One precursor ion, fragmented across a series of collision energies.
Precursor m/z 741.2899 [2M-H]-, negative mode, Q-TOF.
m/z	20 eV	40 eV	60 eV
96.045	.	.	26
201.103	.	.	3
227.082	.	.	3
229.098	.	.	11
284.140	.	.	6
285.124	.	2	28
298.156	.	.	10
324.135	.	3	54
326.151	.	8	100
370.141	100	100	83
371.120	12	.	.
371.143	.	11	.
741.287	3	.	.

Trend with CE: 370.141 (C19H20N3O5-) dominant early, 326.151 (C18H20N3O3-) dominant late.
Annotate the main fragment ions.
370.141 C19H20N3O5-, 326.151 C18H20N3O3-, 324.135 C18H18N3O3-, 285.124 C16H17N2O3-, 229.098 C13H13N2O2-, 96.045 C5H6NO-
MolecularFormula:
C19H21N3O5
Annotation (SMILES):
Cc1nc(C)c(C(=O)Nc2cccc(C(=O)N3CCCCC3C(=O)O)c2)o1
Library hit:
1-[3-(2,4-dimethyl-1,3-oxazole-5-amido)benzoyl]piperidine-2-carboxylic acid
